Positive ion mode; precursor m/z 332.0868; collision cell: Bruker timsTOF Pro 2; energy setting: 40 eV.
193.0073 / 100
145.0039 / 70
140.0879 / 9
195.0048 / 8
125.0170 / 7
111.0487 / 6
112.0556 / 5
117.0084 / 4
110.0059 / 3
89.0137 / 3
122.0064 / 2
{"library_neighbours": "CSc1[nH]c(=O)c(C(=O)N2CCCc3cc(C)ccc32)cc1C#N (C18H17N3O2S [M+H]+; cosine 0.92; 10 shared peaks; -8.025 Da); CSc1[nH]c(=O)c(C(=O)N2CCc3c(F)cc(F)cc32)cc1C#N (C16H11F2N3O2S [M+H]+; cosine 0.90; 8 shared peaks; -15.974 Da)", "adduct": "[M+H]+", "neutral_mass": "331.0791", "candidate_formulas": "C16H14FN3O2S (+1.4 ppm), C17H15FNO3P (+6.5 ppm), C12H10FN9S (+9.5 ppm); 74 CHNOPSFCl formulas within 10 ppm", "formula": "C16H14FN3O2S", "smiles": "CCN(C(=O)c1cc(C#N)c(SC)[nH]c1=O)c1ccc(F)cc1"}
